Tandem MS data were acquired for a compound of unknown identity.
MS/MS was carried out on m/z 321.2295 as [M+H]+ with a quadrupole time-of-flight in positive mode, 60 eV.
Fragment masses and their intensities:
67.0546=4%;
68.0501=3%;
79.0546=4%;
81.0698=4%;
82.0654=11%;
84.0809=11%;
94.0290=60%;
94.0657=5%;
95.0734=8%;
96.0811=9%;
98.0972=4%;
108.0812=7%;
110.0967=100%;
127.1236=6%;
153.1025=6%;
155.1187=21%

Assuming [M+H]+, what neutral mass results? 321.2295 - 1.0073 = 320.2222 Da.
Mass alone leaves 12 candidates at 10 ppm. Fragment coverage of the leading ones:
C14H29FN4O3 -0.5 ppm, 68%
C15H33N2O3P -2.0 ppm, 68%
C17H28N4O2 +3.1 ppm, 100%
C12H29ClN8 +5.8 ppm, 83%
C10H25FN10O +7.9 ppm, 77%
m/z 155.1187 unexplained by C12H29ClN8; explained by C17H28N4O2 as C8H15N2O+.
Looks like C17H28N4O2 is the answer: fragments fit, +3.1 ppm, RDBE 6.
Peak-by-peak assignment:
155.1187 C8H15N2O+, loss of C9H14N2O
110.0967 C7H12N+, loss of C10H17N3O2
96.0811 C6H10N+, loss of C11H19N3O2
95.0734 C6H9N+, loss of C11H20N3O2
94.0290 C5H4NO+, loss of C12H25N3O
84.0809 C5H10N+, loss of C12H19N3O2; tetrahydropyridinium (piperidine type)
82.0654 C5H8N+, loss of C12H21N3O2
Solution: N-({1-[(tert-butylcarbamoyl)methyl]piperidin-4-yl}methyl)-1H-pyrrole-2-carboxamide (C17H28N4O2), SMILES CC(C)(C)NC(=O)CN1CCC(CNC(=O)c2ccc[nH]2)CC1.
